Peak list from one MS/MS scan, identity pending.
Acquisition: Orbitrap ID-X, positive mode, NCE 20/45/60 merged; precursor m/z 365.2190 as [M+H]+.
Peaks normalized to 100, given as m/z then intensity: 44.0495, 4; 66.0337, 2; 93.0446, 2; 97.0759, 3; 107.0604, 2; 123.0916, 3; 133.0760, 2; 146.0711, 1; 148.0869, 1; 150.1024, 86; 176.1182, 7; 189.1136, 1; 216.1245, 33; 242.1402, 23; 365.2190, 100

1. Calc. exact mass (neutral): 364.2124
2. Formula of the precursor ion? C19H25N8+
3. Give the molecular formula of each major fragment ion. 242.1402 C13H16N5+, 216.1245 C11H14N5+, 176.1182 C10H14N3+, 150.1024 C8H12N3+, 44.0495 C2H6N+
4. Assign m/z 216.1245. C11H14N5+
5. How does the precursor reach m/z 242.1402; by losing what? C6H9N3
6. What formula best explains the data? C19H24N8
7. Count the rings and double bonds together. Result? 12
8. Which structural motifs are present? aniline nitrogen; piperazine; pyrazole; pyrimidine
9. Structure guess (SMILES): Cc1cc(C)n(-c2cc(N3CCN(c4ncnc(C)c4C)CC3)ncn2)n1
